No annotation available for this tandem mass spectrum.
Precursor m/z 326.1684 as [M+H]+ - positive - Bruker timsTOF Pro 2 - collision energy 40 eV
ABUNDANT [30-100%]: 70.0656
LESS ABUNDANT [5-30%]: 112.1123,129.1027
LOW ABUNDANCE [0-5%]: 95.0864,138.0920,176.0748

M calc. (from [M+H]+): 326.1684 - 1.0073 = 325.1611 Da
Taking C16H21F2N3O2 from the 30 candidates at 10 ppm (+2.9 ppm error, RDBE 7).
Subformula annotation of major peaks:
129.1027 C6H13N2O+, loss of C10H9F2NO
70.0656 C4H8N+, loss of C12H14F2N2O2; pyrrolinium (proline/pyrrolidine immonium)
These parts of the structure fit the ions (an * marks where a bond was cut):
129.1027 *N1CCCC1C(=O)NC
70.0656 *C1CCCN1*
Structure: CNC(=O)C1CCCN1C(=O)NCC(C)c1ccc(F)c(F)c1 (C16H21F2N3O2).
